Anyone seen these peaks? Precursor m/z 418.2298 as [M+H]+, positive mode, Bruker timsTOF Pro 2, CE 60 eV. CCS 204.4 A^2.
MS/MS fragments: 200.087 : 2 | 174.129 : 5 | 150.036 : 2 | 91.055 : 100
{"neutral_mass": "417.2216", "formula": "C26H28FN3O", "rdbe": "14", "groups": "amide, secondary amine, tertiary amine, benzene ring, piperidine, aryl fluoride", "smiles": "O=C(Nc1ccc(F)cc1)C(NC1CCN(Cc2ccccc2)CC1)c1ccccc1"}
